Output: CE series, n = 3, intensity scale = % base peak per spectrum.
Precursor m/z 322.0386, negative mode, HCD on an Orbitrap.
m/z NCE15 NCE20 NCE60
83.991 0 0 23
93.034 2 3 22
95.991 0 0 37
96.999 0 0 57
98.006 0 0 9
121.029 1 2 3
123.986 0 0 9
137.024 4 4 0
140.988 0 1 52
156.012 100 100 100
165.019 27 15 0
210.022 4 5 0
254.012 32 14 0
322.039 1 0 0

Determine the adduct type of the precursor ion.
[M-H]-
Can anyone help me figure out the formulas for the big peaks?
254.012 C10H8NO5S-; 165.019 C8H5O4-; 156.012 C6H6NO2S-; 140.988 C5H3NO2S-; 96.999 C4H3NS-; 95.991 C4H2NS-; 93.034 C6H5O-
What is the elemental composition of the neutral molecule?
C14H13NO6S
Structure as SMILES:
COC(=O)c1sccc1NC(=O)C1C2C=CC(O2)C1C(=O)O
